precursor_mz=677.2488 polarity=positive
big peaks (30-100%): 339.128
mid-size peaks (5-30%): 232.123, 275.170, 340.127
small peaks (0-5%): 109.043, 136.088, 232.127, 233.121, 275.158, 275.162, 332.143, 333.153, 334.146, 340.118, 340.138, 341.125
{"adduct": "[2M+H]+", "formula": "C15H19FN4O2S", "precursor_ion": "C30H39F2N8O4S2+", "rdbe": "8", "smiles": "CN(Cc1nnc(C2CC2)n1C)S(=O)(=O)Cc1ccccc1F", "instrument": "Bruker timsTOF Pro 2", "collision_energy": "40 eV", "ccs": "249.6"}
